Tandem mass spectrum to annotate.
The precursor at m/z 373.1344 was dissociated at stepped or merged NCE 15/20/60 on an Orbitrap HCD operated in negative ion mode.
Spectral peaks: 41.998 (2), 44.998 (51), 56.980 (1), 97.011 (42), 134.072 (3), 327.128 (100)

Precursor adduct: [M+HCOO]-. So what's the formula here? C17H20N4OS. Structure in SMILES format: Cc1ccc(C(=O)NC2CCN(c3ncnc4c3CCC4)C2)s1. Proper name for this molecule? N-(1-{5H,6H,7H-CYCLOPENTA[D]PYRIMIDIN-4-YL}PYRROLIDIN-3-YL)-5-METHYLTHIOPHENE-2-CARBOXAMIDE.
